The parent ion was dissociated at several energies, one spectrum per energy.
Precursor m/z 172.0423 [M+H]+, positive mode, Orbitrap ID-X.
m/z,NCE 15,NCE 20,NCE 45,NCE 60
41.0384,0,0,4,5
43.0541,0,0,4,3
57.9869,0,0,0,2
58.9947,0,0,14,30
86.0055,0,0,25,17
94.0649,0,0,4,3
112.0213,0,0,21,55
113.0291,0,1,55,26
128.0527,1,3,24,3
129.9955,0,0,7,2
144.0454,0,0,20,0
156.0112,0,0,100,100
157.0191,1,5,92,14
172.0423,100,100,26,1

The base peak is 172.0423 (C7H10NO2S+) when the collision energy is low and 156.0112 (C6H6NO2S+) when it is high.
fragments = 157.0191 C6H7NO2S+; 156.0112 C6H6NO2S+; 128.0527 C6H10NS+; 113.0291 C5H7NS+; 112.0213 C5H6NS+; 86.0055 C3H4NS+
formula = C7H9NO2S
smiles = c1(C(C)C)ncc(C(=O)O)s1
